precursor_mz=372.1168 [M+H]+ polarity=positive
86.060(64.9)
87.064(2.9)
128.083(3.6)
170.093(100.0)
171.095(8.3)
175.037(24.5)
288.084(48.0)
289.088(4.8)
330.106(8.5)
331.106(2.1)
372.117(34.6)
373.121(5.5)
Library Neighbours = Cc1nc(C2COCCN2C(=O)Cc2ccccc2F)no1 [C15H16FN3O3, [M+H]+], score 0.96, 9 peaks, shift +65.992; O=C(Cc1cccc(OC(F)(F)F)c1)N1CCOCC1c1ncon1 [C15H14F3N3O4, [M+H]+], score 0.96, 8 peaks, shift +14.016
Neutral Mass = 371.1093
Formula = C16H16F3N3O4
Smiles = Cc1nc(C2COCCN2C(=O)Cc2cccc(OC(F)(F)F)c2)no1
Instrument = Bruker timsTOF Pro 2
Collision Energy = 20 eV
Ccs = 180.5
